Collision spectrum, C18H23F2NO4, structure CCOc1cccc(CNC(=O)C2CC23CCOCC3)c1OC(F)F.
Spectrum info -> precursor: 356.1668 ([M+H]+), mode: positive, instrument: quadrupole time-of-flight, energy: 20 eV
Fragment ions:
178.0869 100; 93.0701 13; 139.0757 11; 218.0993 10; 356.1676 6; 201.0726 5
